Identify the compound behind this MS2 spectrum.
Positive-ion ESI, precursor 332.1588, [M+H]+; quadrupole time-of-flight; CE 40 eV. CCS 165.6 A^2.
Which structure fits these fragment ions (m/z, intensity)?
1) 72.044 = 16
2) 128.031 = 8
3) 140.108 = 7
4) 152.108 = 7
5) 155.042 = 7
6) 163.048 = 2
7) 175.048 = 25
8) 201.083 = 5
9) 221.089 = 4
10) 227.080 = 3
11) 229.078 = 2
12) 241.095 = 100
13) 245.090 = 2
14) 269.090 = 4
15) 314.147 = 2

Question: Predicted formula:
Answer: C15H20F3N3O2
Question: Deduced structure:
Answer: C(C(=O)N(C)C)C1(O)CCCN(c2ncccc2C(F)(F)F)C1
